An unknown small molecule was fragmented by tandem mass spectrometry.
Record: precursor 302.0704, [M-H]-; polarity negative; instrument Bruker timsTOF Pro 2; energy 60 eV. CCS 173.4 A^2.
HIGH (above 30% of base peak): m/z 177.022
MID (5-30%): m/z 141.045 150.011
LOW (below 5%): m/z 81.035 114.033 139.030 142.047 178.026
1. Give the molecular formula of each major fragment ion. 177.022 C9H6ClN2-, 141.045 C9H5N2-
2. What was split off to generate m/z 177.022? C6H7NO2
3. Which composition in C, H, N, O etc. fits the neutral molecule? C15H14ClN3O2
4. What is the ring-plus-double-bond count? 10
5. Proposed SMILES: O=C1CCCC(C(=O)Nc2ccc3ccc(Cl)cc3n2)N1
